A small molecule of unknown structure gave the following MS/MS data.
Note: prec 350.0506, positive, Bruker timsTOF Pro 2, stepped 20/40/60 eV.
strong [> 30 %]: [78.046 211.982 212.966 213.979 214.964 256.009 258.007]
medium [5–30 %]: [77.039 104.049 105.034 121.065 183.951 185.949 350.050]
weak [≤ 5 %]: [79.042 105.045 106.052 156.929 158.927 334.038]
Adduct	[M+H]+
Neutral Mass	349.0426
Precursor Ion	C15H17BrN3O2+
Fragments	256.009 C9H11BrN3O+; 212.966 C7H6BrN2O+; 78.046 C6H6+
Diagnostic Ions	77.039 = phenyl
Formula	C15H16BrN3O2
Rdbe	9
Groups	amide, benzene ring, pyrazole, aryl bromide
Smiles	O=C(NCCOc1ccccc1)c1[nH]nc(C2CC2)c1Br
Name	4-bromo-3-cyclopropyl-N-(2-phenoxyethyl)-1H-pyrazole-5-carboxamide
